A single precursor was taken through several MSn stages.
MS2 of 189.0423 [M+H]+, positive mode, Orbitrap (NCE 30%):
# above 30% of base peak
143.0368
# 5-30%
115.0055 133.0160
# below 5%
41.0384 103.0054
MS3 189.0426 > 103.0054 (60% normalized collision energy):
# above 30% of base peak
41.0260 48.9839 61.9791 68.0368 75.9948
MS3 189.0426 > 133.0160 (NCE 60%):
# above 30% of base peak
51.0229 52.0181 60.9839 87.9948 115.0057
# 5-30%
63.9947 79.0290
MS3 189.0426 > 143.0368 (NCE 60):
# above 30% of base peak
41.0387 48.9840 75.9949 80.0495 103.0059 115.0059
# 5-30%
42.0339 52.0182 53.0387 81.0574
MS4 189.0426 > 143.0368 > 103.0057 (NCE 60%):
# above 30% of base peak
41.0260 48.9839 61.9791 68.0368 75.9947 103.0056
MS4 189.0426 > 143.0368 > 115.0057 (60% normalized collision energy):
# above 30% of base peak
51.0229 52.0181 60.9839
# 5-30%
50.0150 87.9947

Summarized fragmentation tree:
C7H10ClN2O2+ -(C4H6O2)-> C3H4ClN2+
C7H10ClN2O2+ -(C3H4O)-> C4H6ClN2O+
C7H10ClN2O2+ -(CH2O2)-> C6H8ClN2+ -(C3H4)-> C3H4ClN2+
C7H10ClN2O2+ -(CH2O2)-> C6H8ClN2+ -(C2H4)-> C4H4ClN2+
- Which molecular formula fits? C7H9ClN2O2
- Proposed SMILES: CCC(C(=O)O)n1cc(Cl)cn1
